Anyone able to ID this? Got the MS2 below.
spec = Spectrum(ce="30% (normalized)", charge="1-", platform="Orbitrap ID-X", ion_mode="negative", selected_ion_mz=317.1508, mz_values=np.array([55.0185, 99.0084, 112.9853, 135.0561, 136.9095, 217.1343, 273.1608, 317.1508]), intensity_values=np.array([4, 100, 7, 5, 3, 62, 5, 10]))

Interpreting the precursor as [M-H]- gives M = 317.1508 + 1.0073, i.e. 318.1581 Da.
18 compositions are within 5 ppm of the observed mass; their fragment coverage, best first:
C17H22N2O4 +0.4 ppm, 95%
C11H23N6O3P +3.6 ppm, 95%
C15H24F2N2OS +1.1 ppm, 92%
C12H25F3N2O2S -2.5 ppm, 63%
C14H23FN2O5 -3.2 ppm, 61%
Fragment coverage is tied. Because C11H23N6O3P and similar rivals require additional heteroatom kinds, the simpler C17H22N2O4 is chosen (+0.4 ppm; RDBE 8).
Breaking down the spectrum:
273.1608 C16H21N2O2-, loss of carbon dioxide (CO2)
217.1343 C13H17N2O-, loss of C4H4O3
135.0561 C7H7N2O-, loss of C10H14O3
99.0084 C4H3O3-, loss of C13H18N2O
55.0185 C3H3O-, loss of C14H18N2O3
Explained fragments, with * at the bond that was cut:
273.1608 *CCC(=O)Nc1ccccc1C(=O)N1CCCCCC1
217.1343 *Nc1ccccc1C(=O)N1CCCCCC1
99.0084 *C(=O)CCC(=O)O
All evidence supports C17H22N2O4 with the connectivity c1ccc(C(=O)N2CCCCCC2)c(NC(=O)CCC(=O)O)c1.
